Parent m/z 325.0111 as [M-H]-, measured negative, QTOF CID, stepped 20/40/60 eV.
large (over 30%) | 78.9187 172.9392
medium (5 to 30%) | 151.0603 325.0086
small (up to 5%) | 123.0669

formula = C12H12BrFN4O
fragments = 172.9392 C6H3BrF-; 151.0603 C6H7N4O-; 123.0669 C5H7N4-; 78.9187 Br-
rdbe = 8
groups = amide; benzene ring; aryl fluoride; aryl bromide
smiles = c1cc(F)c(C(=O)NCc2nncn2CC)cc1Br
